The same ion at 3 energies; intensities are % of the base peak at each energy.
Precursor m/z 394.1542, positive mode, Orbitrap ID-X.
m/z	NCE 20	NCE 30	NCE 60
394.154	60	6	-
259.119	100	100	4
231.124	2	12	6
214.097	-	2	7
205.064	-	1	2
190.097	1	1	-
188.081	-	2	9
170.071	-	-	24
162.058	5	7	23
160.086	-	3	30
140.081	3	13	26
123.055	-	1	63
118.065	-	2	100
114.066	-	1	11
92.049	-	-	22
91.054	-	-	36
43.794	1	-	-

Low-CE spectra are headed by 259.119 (C13H15N4O2+); high-CE spectra are headed by 118.065 (C8H8N+).
adduct: [M+H]+
fragments: 259.119 C13H15N4O2+, 231.124 C12H15N4O+, 162.058 C6H12NO2S+, 160.086 C9H10N3+, 140.081 C6H10N3O+, 123.055 C6H7N2O+, 118.065 C8H8N+, 114.066 C4H8N3O+
formula: C17H23N5O4S
smiles: CC1N=C(C(=O)NCCN2CCS(=O)(=O)CC2)NN(c2ccccc2)C1=O
